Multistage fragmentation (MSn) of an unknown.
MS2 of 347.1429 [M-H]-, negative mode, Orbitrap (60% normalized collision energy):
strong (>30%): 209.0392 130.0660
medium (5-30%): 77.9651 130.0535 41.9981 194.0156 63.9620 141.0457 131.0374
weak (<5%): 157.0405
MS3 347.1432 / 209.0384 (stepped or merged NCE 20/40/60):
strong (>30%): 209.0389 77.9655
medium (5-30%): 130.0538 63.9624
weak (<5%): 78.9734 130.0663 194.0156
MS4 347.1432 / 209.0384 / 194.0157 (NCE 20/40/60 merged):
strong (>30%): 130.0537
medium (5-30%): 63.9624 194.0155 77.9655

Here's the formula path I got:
C18H23N2O3S-, minus C9H14O gives C9H9N2O2S-, minus CH3 gives C8H6N2O2S-
Q: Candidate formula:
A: C18H24N2O3S
Q: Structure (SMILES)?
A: Cn1cc(S(=O)(=O)NC(=O)CCCC2CCCC2)c2ccccc21
